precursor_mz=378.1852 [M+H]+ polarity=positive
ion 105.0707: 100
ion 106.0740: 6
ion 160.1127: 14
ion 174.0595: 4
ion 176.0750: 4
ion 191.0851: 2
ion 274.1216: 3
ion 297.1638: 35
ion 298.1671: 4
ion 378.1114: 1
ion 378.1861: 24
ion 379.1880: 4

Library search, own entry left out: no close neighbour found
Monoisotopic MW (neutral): 377.1773
Possible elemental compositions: C19H27N3O3S (+1.6 ppm), C17H32NO4PS (-2.8 ppm), C21H28ClNO3 (+5.7 ppm), C19H30ClF2NS (+6.3 ppm), C16H28ClF4NO2 (+9.2 ppm); 70 CHNOPSFCl formulas within 10 ppm
Neutral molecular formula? C19H27N3O3S
Top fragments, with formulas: 176.0750 C7H14NO2S+, 160.1127 C11H14N+, 105.0707 C8H9+
Structural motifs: sulfonamide; urea; benzene ring; piperidine; alkyne
Top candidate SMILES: C#CCN(Cc1ccc(C)cc1)C(=O)NC1CCN(S(=O)(=O)CC)CC1
MS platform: Bruker timsTOF Pro 2
Energy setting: 20 eV
CCS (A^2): 188.0
